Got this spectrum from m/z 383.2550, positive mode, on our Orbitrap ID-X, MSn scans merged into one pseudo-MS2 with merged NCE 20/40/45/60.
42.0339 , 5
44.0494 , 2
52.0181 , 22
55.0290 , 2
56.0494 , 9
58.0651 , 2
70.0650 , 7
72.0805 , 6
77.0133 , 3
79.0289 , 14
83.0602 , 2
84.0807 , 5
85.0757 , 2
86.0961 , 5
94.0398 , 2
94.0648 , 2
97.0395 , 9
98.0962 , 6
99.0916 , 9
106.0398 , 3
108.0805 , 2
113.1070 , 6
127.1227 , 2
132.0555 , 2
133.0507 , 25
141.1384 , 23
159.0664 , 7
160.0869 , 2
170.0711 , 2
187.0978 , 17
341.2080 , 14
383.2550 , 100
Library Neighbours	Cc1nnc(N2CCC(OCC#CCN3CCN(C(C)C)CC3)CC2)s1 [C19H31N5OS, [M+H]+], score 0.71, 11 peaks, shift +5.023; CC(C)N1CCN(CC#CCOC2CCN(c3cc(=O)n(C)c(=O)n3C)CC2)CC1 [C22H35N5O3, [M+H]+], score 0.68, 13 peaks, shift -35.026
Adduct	[M+H]+
Formula	C21H30N6O
Precursor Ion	C21H31N6O+
Fragments	141.1384 C8H17N2+; 133.0507 C6H5N4+; 52.0181 C3H2N+
Smiles	CC(C)N1CCN(CC#CCOC2CCN(c3nccnc3C#N)CC2)CC1
